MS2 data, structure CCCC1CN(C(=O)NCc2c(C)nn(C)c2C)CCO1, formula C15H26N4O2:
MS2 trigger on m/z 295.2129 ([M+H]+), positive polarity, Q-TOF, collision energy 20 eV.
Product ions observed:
111.092;1.000 / 295.213;0.937 / 123.092;0.881 / 166.098;0.586 / 156.102;0.068 / 130.123;0.029
